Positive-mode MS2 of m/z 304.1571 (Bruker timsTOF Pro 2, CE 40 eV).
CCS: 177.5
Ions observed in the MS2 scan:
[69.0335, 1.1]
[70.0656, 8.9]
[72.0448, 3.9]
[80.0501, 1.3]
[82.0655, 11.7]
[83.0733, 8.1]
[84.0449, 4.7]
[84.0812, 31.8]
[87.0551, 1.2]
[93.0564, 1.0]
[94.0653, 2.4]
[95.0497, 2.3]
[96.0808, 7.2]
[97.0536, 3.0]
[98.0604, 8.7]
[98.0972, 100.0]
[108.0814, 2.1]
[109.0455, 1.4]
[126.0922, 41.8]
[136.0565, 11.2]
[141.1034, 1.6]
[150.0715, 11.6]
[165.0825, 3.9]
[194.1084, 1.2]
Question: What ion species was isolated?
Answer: [M+H]+
Question: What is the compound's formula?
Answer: C15H18FN5O
Question: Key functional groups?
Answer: amide; benzene ring; aryl fluoride
Question: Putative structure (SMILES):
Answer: Cc1cc(-c2nnn(CC(=O)N(C)CC3CC3)n2)ccc1F
